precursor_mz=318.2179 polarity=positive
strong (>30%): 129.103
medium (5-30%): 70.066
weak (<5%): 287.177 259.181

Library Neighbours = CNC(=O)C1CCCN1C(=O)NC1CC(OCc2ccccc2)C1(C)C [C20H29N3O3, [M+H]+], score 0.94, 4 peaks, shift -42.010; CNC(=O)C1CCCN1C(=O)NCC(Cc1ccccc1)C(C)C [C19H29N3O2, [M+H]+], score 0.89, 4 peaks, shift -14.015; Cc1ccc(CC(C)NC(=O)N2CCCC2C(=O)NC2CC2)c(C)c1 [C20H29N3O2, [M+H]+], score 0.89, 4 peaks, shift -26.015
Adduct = [M+H]+
Neutral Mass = 317.2103
Candidate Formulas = C18H27N3O2 (+0.9 ppm), C11H27N9S (-1.2 ppm), C13H27F4N3O (+5.0 ppm), C14H23N9 (+9.4 ppm); 12 CHNOPSFCl formulas within 10 ppm
Formula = C18H27N3O2
Groups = amide; urea; benzene ring; pyrrolidine
Smiles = C(c1ccc(C)cc1)C(CC)NC(=O)N1CCCC1C(=O)NC
Instrument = Bruker timsTOF Pro 2
Collision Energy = 20 eV
Ccs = 177.7
